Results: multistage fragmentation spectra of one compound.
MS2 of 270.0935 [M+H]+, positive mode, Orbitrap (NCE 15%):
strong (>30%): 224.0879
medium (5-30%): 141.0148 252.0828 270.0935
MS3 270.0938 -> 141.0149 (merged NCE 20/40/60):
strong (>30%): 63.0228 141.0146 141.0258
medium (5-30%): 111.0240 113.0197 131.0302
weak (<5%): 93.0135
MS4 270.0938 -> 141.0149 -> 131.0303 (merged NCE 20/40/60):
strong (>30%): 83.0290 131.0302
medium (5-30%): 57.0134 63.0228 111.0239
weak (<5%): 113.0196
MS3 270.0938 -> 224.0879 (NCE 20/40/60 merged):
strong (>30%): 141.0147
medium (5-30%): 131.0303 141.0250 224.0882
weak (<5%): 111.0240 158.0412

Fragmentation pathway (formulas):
C13H14F2NO3+ -(C6H11NO2)-> C7H3F2O+
C13H14F2NO3+ -(CH2O2)-> C12H12F2NO+
1. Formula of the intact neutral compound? C13H13F2NO3
2. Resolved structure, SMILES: O=C(NC1(C(=O)O)CCCC1)c1cc(F)ccc1F
